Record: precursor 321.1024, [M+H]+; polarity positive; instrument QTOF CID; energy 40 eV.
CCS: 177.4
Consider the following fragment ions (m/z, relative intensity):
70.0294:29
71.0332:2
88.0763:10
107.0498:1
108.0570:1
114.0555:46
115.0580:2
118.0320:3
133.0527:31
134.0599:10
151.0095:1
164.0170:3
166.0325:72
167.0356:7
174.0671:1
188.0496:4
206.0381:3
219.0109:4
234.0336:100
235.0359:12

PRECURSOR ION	C14H17N4O3S+
NEUTRAL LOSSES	C4H9NO (morpholine) to 234.0336
FORMULA	C14H16N4O3S
RDBE	9
GROUPS	methoxy; urea; benzene ring; morpholine
SMILES	COc1cccc(-c2nsc(NC(=O)N3CCOCC3)n2)c1
NAME	N-[3-(3-methoxyphenyl)-1,2,4-thiadiazol-5-yl]morpholine-4-carboxamide
